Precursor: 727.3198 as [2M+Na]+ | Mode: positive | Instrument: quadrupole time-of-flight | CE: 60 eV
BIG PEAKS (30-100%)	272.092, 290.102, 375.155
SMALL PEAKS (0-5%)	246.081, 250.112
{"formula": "C18H20N6O2", "precursor_ion": "C36H40N12NaO4+", "fragments": "290.102 C14H13N5NaO+", "groups": "carbamate, benzene ring, pyrimidine", "name": "1-{5-phenyl-[1,2,4]triazolo[1,5-a]pyrimidin-7-yl}azetidin-3-yl N-(propan-2-yl)carbamate", "smiles": "CC(C)NC(=O)OC1CN(c2cc(-c3ccccc3)nc3ncnn23)C1"}
